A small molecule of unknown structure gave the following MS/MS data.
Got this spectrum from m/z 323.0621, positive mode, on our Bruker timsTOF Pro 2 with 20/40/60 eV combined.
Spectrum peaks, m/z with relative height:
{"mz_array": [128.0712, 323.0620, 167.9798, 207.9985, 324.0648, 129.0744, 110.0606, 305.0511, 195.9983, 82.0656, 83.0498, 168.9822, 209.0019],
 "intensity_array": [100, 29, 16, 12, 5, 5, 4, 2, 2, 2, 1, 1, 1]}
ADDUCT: [M+H]+
FORMULA: C15H15ClN2O2S
SMILES: O=C(O)C1CCN(Cc2nc(-c3cccc(Cl)c3)cs2)C1
